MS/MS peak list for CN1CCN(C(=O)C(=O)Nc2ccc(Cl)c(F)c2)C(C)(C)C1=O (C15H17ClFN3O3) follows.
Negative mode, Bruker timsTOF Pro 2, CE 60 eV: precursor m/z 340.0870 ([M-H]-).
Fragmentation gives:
72.046:10[C3H6NO-] 95.038:8 98.061:100[C5H8NO-] 106.010:9[C6HFN-] 107.062:36[C6H7N2-] 109.041:52[C5H5N2O-] 113.999:21 123.056:45[C6H7N2O-] 125.072:38[C6H9N2O-] 134.004:39[C7HFNO-] 139.089:10 144.002:65[C6H4ClFN-]
Collision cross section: 181.3
